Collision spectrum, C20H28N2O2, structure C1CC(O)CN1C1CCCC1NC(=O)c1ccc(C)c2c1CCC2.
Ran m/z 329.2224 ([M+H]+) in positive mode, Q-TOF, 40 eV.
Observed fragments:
67.0537 2 "C5H7+"
91.0541 2 "C7H7+"
105.0702 6 "C8H9+"
131.0857 13 "C10H11+"
133.1014 31 "C10H13+"
154.1232 6 "C9H16NO+"
159.0808 100 "C11H11O+"
176.1076 31 "C11H14NO+"
242.1544 49 "C16H20NO+"
